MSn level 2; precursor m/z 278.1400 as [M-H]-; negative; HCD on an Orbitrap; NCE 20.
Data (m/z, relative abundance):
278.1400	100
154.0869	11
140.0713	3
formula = C15H21NO4
groups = carboxylic acid, amide
smiles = O=C(NC1CC=CCC1C(=O)O)C1CCC2CC1CO2
